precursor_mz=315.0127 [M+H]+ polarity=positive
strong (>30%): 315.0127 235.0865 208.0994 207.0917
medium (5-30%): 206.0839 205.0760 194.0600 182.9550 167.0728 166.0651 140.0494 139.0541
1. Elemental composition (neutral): C15H11BrN2O
2. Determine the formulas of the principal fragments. 235.0865 C15H11N2O+, 208.0994 C14H12N2+, 207.0917 C14H11N2+, 206.0839 C14H10N2+, 205.0760 C14H9N2+
3. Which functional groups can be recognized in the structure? benzene ring; pyrazole; aryl bromide
4. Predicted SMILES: Cc1nn(-c2ccc(Br)cc2)c2c(=O)ccccc12
5. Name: 1-(4-bromophenyl)-3-methylcyclohepta[c]pyrazol-8(1H)-one
6. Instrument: Orbitrap ID-X, MSn scans merged into one pseudo-MS2
7. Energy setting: NCE 20/40/45/60 merged
